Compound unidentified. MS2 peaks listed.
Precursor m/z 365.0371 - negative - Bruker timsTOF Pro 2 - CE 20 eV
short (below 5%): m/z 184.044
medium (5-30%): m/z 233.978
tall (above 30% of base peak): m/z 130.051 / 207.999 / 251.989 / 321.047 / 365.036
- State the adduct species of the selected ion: [M-H]-
- Monoisotopic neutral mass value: 366.0441
- Which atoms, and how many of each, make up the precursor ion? C16H14ClN2O4S-
- Fragment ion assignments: 321.047 C15H14ClN2O2S-; 233.978 C11H5ClNOS-; 207.999 C10H7ClNS-; 130.051 C5H8NO3-
- m/z 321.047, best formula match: C15H14ClN2O2S-
- Annotated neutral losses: CO2 (carbon dioxide) to 321.047
- What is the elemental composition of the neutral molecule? C16H15ClN2O4S
- rdbe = 10
- Please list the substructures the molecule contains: carboxylic acid; amide; benzene ring; morpholine; thiazole; aryl chloride
- Structural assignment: C1(C(=O)O)COCCN1C(=O)Cc1csc(-c2ccccc2Cl)n1
